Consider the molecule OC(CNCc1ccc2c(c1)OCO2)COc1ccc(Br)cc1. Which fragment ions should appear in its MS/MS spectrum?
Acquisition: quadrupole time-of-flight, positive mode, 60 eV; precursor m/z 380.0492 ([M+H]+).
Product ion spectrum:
productMz = np.array([77.039, 79.054, 105.034, 135.044])
relInt = np.array([25, 9, 12, 100])
annotation = ["C6H5+", "C6H7+", "C7H5O+", "C8H7O2+"]
